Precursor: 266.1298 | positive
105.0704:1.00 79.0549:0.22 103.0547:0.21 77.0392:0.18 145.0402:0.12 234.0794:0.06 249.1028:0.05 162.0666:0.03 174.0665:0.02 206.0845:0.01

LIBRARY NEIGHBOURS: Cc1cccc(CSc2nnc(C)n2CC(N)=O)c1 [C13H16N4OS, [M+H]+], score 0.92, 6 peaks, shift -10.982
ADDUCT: [M+H]+
NEUTRAL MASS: 265.1215
CANDIDATE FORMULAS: C13H16FN3O2 (-0.5 ppm), C8H17ClFN7 (+2.7 ppm), C16H15N3O (+3.8 ppm); 13 CHNOPSFCl formulas within 10 ppm
FORMULA: C16H15N3O
FRAGMENTS: 105.0704 C8H9+; 103.0547 C8H7+; 79.0549 C6H7+
DIAGNOSTIC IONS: 77.0392 = phenyl
SMILES: N(CCc1ccccc1)c1nc2ccccc2c(=O)[nH]1
NAME: 2-[(2-phenylethyl)amino]-3,4-dihydroquinazolin-4-one
INSTRUMENT: Bruker timsTOF Pro 2
COLLISION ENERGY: 40 eV
CCS: 156.3
